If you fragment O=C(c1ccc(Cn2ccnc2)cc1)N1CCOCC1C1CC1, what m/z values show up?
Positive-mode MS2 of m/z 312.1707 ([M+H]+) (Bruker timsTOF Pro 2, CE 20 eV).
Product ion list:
strong (>30%): 312.1716 216.1388 244.1338
medium (5-30%): 126.0918 91.0550 157.1017
weak (<5%): 131.0859
CCS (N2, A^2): 187.8
